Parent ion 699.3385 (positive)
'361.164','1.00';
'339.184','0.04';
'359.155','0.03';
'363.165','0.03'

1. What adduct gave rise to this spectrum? [2M+Na]+
2. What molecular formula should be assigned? C19H22N4O2
3. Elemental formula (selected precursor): C38H44N8NaO4+
4. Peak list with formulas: 361.164 C19H22N4NaO2+
5. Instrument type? Bruker timsTOF Pro 2
6. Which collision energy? 20 eV
7. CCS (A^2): 258.6
